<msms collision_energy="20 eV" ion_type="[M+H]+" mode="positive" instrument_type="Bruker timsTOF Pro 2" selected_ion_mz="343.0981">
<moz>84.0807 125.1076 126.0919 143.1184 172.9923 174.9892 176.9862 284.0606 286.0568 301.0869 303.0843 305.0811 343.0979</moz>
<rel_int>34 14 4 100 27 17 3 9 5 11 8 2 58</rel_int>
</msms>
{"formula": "C16H20Cl2N2O2", "neutral_losses": "C2H2O (ketene) to 301.0869", "diagnostic_ions": "84.0807 = tetrahydropyridinium (piperidine type)", "smiles": "CC(=O)NC1CCCN(C(=O)C(C)c2c(Cl)cccc2Cl)C1"}
